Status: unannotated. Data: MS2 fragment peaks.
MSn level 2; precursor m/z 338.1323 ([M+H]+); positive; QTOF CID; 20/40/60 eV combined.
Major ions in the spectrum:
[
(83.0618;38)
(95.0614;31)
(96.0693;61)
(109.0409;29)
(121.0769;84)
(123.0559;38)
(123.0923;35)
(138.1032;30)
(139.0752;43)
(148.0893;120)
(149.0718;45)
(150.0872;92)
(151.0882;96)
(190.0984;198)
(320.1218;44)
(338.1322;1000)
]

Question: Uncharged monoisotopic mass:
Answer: 337.1238
Question: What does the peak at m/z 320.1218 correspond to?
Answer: C16H16F2N3O2+
Question: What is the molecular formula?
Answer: C16H17F2N3O3
Question: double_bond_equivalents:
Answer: 9
Question: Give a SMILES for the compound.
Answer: Cn1ccnc1C1OCCC1NC(=O)COc1ccc(F)cc1F
